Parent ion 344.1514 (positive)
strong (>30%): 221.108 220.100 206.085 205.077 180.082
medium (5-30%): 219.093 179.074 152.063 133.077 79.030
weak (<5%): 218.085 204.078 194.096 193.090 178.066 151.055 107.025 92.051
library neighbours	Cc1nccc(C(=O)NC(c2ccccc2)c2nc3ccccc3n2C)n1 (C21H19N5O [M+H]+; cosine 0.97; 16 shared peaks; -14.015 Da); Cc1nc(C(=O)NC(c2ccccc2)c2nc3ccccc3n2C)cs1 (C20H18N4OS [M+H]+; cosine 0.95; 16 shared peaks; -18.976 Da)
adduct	[M+H]+
candidate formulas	C20H17N5O (+2.4 ppm), C15H23FN3O3P (-5.8 ppm), C19H21NO5 (+6.3 ppm), C11H20F3N5O4 (-7.6 ppm); 47 CHNOPSFCl formulas within 10 ppm
formula	C20H17N5O
fragments	220.100 C15H12N2+; 206.085 C14H10N2+; 205.077 C14H9N2+
groups	amide, benzene ring, imidazole
smiles	Cn1c(C(NC(=O)c2cnccn2)c2ccccc2)nc2ccccc21
name	N-[(1-methyl-1H-1,3-benzodiazol-2-yl)(phenyl)methyl]pyrazine-2-carboxamide
instrument	Bruker timsTOF Pro 2
collision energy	60 eV
ccs	184.1
